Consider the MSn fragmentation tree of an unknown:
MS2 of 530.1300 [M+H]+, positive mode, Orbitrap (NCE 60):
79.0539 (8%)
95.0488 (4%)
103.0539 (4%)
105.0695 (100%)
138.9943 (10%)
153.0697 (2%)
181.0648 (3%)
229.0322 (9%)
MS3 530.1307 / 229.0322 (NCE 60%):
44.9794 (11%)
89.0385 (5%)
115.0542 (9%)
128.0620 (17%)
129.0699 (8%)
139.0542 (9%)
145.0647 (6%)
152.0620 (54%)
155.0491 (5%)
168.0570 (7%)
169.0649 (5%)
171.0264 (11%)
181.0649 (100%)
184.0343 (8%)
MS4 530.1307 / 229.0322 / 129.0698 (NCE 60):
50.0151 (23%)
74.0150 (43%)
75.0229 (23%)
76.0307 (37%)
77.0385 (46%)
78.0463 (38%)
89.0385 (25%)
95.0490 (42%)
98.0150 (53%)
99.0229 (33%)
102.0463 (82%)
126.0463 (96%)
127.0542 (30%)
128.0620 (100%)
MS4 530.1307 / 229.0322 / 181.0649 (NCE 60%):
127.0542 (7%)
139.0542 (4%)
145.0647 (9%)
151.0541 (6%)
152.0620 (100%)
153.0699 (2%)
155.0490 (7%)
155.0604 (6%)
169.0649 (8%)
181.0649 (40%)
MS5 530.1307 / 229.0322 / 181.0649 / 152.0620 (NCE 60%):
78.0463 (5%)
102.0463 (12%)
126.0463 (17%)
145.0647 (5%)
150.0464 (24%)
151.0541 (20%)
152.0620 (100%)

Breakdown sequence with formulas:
C29H25ClN3O3S+, minus C16H16ClN3O gives C13H9O2S+, minus OS gives C13H9O+, minus CHO gives C12H8+
Q: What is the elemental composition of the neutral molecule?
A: C29H24ClN3O3S
Q: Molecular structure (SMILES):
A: Cc1ccc(CN(Cc2ccc(-c3ccccc3S(=O)(=O)NC#N)cc2)C(=O)c2ccccc2Cl)cc1
